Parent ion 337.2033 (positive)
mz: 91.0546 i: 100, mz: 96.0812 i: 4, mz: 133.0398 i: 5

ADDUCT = [M+H]+
NEUTRAL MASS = 336.1950
FORMULA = C20H24N4O
FRAGMENTS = 133.0398 C7H5N2O+; 96.0812 C6H10N+; 91.0546 C7H7+
GROUPS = amide, tertiary amine, nitrile, benzene ring, piperidine
SMILES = Cn1cc(C#N)cc1C(=O)NCC1CCN(Cc2ccccc2)CC1
INSTRUMENT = Bruker timsTOF Pro 2
COLLISION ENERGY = 40 eV
CCS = 187.0
